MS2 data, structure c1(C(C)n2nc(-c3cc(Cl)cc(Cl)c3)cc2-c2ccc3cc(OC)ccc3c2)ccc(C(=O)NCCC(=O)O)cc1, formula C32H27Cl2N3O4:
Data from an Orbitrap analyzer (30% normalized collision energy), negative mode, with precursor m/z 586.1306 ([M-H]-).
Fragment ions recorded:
strong (>30%): 352.0158 500.0917 [C28H20Cl2N3O2-] 514.1072 [C29H22Cl2N3O2-] 586.1284 [C32H26Cl2N3O4-]
medium (5-30%): 146.0608 [C9H8NO-] 353.0240 367.0395 554.1015
weak (<5%): 71.0135 [C3H3O2-] 218.0813 [C12H12NO3-] 482.0821 [C28H18Cl2N3O-]
